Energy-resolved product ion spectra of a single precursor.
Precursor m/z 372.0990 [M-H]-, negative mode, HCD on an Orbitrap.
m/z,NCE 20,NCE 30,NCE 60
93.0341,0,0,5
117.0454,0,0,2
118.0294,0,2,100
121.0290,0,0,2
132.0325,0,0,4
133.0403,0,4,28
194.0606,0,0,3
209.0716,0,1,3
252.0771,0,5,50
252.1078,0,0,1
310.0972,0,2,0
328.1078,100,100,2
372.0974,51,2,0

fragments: 328.1078 C20H14N3O2-, 252.0771 C14H10N3O2-
formula: C21H15N3O4
smiles: c1ccc(-c2nc(-c3ccccc3O)nn2-c2ccc(C(=O)O)cc2)c(O)c1
name: Deferasirox
